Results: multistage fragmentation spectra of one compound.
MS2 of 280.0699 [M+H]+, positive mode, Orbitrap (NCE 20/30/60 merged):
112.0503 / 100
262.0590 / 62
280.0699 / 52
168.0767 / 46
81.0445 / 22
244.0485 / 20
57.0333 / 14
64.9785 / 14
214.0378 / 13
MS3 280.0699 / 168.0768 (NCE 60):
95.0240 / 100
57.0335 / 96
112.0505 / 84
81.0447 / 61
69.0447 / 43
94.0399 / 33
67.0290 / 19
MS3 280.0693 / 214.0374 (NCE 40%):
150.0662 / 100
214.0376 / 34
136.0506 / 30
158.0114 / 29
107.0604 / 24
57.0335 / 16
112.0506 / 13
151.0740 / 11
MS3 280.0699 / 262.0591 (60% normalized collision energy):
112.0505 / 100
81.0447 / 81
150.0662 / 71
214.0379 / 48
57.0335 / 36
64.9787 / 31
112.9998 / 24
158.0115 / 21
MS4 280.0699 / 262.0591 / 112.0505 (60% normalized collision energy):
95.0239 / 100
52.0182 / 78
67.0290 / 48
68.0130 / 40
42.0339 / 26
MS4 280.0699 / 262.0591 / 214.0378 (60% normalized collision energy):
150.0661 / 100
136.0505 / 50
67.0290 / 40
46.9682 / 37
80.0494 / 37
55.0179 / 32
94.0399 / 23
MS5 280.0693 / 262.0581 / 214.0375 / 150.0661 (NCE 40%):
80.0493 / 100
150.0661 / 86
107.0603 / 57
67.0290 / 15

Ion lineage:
C8H15N3O6P+, minus CH5O4P gives C7H10N3O2+
C8H15N3O6P+, minus CH6O3 gives C7H9N3O3P+
C8H15N3O6P+, minus H2O gives C8H13N3O5P+, minus C4H7O4P gives C4H6N3O+
C8H15N3O6P+, minus H2O gives C8H13N3O5P+, minus CH4O2 gives C7H9N3O3P+, minus HO2P gives C7H8N3O+
- So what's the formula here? C8H14N3O6P
- Proposed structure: c1cn(CC(CO)OCP(=O)(O)O)c(=O)nc1N
- Compound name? Cidofovir
